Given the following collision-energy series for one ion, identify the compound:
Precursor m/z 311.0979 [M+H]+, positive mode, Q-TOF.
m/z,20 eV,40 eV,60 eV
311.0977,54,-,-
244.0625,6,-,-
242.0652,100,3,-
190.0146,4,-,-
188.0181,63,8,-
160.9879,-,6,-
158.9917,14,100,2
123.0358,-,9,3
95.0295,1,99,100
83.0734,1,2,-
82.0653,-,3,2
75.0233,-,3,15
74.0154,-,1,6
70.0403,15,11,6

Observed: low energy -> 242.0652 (C11H13FNO2S+) base peak; high energy -> 95.0295 (C6H4F+) base peak.
MS2 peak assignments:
242.0652 C11H13FNO2S+; 188.0181 C7H7FNO2S+; 158.9917 C6H4FO2S+; 95.0295 C6H4F+; 75.0233 C6H3+; 70.0403 C2H4N3+
Molecular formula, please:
C13H15FN4O2S
Structure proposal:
O=S(=O)(c1ccc(F)cc1)N1CCC(n2cncn2)CC1
